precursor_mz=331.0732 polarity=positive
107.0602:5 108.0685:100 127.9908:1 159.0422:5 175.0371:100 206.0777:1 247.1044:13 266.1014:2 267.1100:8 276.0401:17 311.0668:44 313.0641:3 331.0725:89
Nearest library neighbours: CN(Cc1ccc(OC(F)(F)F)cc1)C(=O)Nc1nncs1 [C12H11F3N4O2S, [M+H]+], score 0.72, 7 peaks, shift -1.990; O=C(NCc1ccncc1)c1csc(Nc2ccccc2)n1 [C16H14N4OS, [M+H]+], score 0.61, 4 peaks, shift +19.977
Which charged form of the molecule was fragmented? [M+H]+
Exact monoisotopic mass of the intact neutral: 330.0650
Possible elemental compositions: C18H15ClO4 (+0.1 ppm), C14H13F3N2O2S (+2.8 ppm), C19H11ClN4 (-3.9 ppm); 99 CHNOPSFCl formulas within 10 ppm
Which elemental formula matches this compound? C14H13F3N2O2S
Molecular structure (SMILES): Cc1cnc(CS(=O)(=O)Cc2ccc(C(F)(F)F)cc2)cn1
Instrument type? Bruker timsTOF Pro 2
Which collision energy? 20 eV
Collision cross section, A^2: 165.0
